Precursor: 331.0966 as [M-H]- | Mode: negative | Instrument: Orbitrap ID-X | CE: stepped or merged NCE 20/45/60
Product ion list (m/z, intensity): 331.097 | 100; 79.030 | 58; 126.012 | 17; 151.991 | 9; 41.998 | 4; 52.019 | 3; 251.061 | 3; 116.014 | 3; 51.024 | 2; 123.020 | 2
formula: C16H17ClN4O2
smiles: CC(C)CNC(=O)c1ccc(NC(=O)c2ccnnc2)cc1Cl
